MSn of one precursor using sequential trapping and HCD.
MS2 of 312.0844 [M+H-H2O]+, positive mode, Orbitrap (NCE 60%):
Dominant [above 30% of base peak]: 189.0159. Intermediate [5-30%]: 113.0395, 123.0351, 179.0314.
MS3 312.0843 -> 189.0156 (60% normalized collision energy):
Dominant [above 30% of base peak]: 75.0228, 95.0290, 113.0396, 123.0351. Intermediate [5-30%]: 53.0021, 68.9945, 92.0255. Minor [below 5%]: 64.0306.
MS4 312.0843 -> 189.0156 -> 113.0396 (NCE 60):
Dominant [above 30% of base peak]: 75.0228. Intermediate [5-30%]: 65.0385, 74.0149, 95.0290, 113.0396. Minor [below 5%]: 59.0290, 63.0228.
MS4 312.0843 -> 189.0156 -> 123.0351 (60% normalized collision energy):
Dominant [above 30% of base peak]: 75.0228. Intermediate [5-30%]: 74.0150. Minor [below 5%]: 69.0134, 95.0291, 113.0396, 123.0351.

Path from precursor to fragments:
C15H13F3NO3+ -(C7H9NO)-> C8H4F3O2+
1. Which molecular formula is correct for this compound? C15H14F3NO4
2. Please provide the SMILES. CC(O)(CNC(=O)c1ccc(OC(F)(F)F)cc1)c1ccco1
